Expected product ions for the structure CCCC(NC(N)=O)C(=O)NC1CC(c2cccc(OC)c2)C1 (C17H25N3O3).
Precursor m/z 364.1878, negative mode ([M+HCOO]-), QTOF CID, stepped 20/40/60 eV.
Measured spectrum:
5–30 % | 318.183
> 30 % | 141.104 275.178
Ion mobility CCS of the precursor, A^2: 195.7
